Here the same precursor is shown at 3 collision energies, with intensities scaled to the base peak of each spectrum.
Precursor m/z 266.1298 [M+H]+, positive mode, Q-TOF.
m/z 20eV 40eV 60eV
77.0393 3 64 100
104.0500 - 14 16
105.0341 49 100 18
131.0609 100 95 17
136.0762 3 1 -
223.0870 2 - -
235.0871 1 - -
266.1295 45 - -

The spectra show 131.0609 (C8H7N2+) as the strongest signal at low energy, with 77.0393 (C6H5+) taking its place at high energy.
Which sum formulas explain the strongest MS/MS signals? 131.0609 C8H7N2+; 105.0341 C7H5O+; 104.0500 C7H6N+; 77.0393 C6H5+
Anyone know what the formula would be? C16H15N3O
What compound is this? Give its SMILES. c1ccc2[nH]c(CN(C)C(=O)c3ccccc3)nc2c1
